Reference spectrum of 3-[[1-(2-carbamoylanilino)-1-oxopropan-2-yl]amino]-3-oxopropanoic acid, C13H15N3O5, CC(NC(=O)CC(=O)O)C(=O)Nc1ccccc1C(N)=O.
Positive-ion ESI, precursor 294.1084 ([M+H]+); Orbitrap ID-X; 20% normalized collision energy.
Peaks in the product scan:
mz;INTENSITY
44.050;0.08
86.060;0.07
120.045;0.59
130.050;0.83
137.071;0.63
158.045;0.03
191.082;0.43
231.077;0.06
233.092;0.27
259.071;0.31
277.082;1.00
